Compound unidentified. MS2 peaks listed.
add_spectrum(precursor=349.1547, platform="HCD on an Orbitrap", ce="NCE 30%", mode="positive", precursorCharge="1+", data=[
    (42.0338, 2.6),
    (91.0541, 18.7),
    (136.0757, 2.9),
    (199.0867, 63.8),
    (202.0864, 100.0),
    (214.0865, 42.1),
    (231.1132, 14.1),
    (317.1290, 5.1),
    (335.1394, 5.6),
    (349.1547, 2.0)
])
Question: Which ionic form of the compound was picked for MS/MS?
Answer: [M+H]+
Question: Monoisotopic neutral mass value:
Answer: 348.1474
Question: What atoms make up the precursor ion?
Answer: C21H21N2O3+
Question: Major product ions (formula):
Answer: 231.1132 C13H15N2O2+; 214.0865 C13H12NO2+; 202.0864 C12H12NO2+; 199.0867 C12H11N2O+; 91.0541 C7H7+
Question: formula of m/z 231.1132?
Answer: C13H15N2O2+
Question: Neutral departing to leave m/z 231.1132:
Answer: C8H6O
Question: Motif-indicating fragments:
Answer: 91.0541 = benzyl/tropylium
Question: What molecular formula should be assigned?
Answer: C21H20N2O3
Question: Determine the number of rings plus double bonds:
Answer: 13
Question: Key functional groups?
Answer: ester, amide, methoxy, benzene ring, indole
Question: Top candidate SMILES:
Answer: COC(=O)c1ccc2[nH]c3c(c2c1)CCN(C(=O)Cc1ccccc1)C3
